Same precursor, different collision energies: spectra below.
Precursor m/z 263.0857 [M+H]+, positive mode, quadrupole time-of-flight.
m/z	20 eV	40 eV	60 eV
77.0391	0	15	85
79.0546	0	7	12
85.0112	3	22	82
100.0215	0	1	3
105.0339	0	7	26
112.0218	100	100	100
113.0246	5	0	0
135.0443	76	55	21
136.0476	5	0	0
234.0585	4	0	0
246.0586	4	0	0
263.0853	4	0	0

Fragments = 135.0443 C8H7O2+; 112.0218 C5H6NS+; 105.0339 C7H5O+; 79.0546 C6H7+; 77.0391 C6H5+
Formula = C13H14N2O2S
Smiles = Cc1ncsc1CNCc1cccc2c1OCO2
